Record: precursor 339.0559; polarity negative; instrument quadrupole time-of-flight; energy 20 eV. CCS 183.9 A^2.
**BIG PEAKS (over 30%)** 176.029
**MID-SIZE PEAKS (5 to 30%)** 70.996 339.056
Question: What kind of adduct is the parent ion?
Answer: [M-H]-
Question: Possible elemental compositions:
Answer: C16H12N4O3S (+0.5 ppm), C14H14F2N4S2 (+1.1 ppm), C11H7F3N8O2 (-3.6 ppm), C18H13ClN2O3 (+5.0 ppm), C10H17ClN4O5S (+6.9 ppm); 114 CHNOPSFCl formulas within 10 ppm
Question: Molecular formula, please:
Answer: C16H12N4O3S
Question: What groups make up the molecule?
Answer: amide; benzene ring; thiazole; pyrimidine
Question: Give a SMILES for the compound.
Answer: Cc1nc(-c2ncccn2)sc1C(=O)Nc1ccc2c(c1)OCO2
